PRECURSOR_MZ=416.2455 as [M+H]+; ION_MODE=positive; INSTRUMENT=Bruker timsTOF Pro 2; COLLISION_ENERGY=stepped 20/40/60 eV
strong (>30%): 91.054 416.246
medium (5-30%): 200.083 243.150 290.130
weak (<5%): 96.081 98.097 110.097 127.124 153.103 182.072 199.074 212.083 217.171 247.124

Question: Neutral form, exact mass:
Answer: 415.2372
Question: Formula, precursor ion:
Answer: C25H30N5O+
Question: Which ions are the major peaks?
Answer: 290.130 C18H16N3O+, 243.150 C15H19N2O+, 200.083 C11H10N3O+, 153.103 C8H13N2O+, 91.054 C7H7+
Question: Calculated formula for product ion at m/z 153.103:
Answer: C8H13N2O+
Question: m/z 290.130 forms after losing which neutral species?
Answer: C7H14N2
Question: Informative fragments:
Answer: 91.054 = benzyl/tropylium
Question: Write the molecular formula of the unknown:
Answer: C25H29N5O
Question: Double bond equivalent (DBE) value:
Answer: 14
Question: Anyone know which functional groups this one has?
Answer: tertiary amine, urea, benzene ring, pyrrolidine, pyrazole
Question: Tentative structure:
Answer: Cn1cc(NC(=O)N2CCC3(CCN(Cc4ccccc4)C3)C2)c(-c2ccccc2)n1
